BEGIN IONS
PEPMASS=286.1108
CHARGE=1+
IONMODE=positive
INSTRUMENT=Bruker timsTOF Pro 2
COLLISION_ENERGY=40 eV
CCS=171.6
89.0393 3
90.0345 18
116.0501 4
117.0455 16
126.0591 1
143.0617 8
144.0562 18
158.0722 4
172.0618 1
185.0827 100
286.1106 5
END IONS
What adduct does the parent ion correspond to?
[M+H]+
m/z 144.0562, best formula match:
C8H6N3+
Formula:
C14H12FN5O
Functional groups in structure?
benzene ring, pyrimidine, aryl fluoride
Name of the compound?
5-fluoro-2,4-dimethyl-6-[4-(1H-1,2,4-triazol-1-yl)phenoxy]pyrimidine
Enter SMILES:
Cc1nc(C)c(F)c(Oc2ccc(-n3cncn3)cc2)n1
